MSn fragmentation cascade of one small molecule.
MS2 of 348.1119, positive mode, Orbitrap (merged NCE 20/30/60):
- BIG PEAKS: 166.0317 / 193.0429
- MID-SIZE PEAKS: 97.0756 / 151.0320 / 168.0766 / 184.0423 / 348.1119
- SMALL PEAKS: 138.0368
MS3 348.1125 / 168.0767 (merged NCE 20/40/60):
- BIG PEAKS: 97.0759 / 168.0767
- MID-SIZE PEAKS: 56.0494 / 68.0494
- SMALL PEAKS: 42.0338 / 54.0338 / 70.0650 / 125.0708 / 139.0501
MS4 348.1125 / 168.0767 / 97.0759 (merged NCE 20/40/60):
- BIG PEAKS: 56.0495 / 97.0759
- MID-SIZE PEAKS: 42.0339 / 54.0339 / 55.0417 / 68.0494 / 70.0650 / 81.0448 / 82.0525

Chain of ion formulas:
C15H18N5O3S+, minus C8H8N2OS gives C7H10N3O2+, minus C2HNO2 gives C5H9N2+
adduct: [M+H]+
formula: C15H17N5O3S
smiles: Cc1sc2nc(CN3CCN4C(=O)NC(=O)C4C3)[nH]c(=O)c2c1C
